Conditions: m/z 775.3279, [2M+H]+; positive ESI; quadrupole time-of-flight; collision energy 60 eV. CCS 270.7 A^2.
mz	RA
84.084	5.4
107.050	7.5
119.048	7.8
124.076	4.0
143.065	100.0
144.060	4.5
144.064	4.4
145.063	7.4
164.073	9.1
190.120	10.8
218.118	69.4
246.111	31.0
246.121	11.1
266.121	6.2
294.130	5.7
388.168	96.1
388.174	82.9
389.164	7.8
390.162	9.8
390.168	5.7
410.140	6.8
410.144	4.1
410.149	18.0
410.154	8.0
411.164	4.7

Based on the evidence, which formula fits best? C20H25N3O3S. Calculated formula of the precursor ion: C40H51N6O6S2+. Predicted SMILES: C(Oc1ccccc1)C(=O)N1CCC(C(=O)Nc2nc(C(C)C)cs2)CC1.
